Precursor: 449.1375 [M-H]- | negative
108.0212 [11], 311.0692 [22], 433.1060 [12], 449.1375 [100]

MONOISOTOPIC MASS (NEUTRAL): 450.1459. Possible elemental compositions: C23H23N4O4P (-2.0 ppm), C24H23ClN4O3 (-2.4 ppm), C23H15FN10 (-3.9 ppm), C20H24FN4O5P (-4.6 ppm); 139 CHNOPSFCl formulas within 5 ppm. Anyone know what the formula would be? C24H23ClN4O3. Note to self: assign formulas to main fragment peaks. 433.1060 C23H18ClN4O3-; 311.0692 C16H12ClN4O-. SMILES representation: COc1cc(OC)cc(C(=O)Nc2ccc(Cl)c(-c3nc4ccc(N(C)C)cc4[nH]3)c2)c1. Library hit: HhAntag. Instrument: Orbitrap ID-X. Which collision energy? stepped or merged NCE 20/45/60.
